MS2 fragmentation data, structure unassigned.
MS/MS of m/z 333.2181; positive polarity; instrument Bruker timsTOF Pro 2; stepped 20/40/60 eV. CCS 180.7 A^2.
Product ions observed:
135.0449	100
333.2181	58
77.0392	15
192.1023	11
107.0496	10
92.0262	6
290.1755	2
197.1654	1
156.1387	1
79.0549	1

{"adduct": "[M+H]+", "formula": "C19H28N2O3", "smiles": "COc1ccc(C(=O)N2CCCN(CC3CCC(C)O3)CC2)cc1"}
